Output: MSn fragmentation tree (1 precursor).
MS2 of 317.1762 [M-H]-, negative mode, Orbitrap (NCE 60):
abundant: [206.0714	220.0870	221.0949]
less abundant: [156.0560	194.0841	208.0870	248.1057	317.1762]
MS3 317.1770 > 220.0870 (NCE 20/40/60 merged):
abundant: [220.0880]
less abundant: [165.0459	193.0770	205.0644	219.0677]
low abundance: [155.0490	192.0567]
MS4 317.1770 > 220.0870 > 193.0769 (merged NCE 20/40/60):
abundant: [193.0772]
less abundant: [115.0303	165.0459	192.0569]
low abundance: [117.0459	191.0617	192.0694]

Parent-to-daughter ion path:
C20H21N4- -(C6H11N)-> C14H10N3- -(CHN)-> C13H9N2-
Deduce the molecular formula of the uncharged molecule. C20H22N4
Structural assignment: CCCc1cc(NC2CCCC2)n2c(nc3ccccc32)c1C#N
